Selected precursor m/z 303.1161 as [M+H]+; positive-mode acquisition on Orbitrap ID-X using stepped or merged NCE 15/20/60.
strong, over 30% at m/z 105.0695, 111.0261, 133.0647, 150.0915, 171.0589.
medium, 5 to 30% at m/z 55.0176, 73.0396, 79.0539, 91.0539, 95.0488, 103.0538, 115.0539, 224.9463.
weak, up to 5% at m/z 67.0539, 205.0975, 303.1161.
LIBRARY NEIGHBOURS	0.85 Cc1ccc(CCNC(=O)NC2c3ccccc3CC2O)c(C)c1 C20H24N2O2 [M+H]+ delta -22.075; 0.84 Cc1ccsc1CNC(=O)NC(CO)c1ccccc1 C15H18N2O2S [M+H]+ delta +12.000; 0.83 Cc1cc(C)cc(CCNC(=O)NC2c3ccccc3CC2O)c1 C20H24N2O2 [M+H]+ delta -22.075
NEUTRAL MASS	302.1089
CANDIDATE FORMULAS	C16H18N2O2S (-0.2 ppm), C13H16F2N2O4 (+3.3 ppm), C18H19ClO2 (+4.9 ppm); 25 CHNOPSFCl formulas within 5 ppm
FORMULA	C16H18N2O2S
FRAGMENTS	171.0589 C7H11N2OS+; 150.0915 C9H12NO+; 133.0647 C9H9O+; 115.0539 C9H7+; 111.0261 C6H7S+; 105.0695 C8H9+; 91.0539 C7H7+; 73.0396 C2H5N2O+
DIAGNOSTIC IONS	91.0539 = benzyl/tropylium
SMILES	c1ccc2c(c1)CC(O)C2NC(=O)NCc1ccc(C)s1
